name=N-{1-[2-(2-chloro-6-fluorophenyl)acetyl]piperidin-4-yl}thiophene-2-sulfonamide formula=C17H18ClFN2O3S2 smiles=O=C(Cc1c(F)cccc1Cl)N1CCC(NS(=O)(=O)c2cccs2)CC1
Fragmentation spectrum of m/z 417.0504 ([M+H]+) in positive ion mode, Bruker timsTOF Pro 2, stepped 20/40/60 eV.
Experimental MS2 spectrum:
84.082:49[C5H10N+] 143.006:64[C7H5ClF+] 247.058:17 254.075:29[C13H14ClFNO+] 417.051:100[C17H19ClFN2O3S2+]
Ion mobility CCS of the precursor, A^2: 189.9
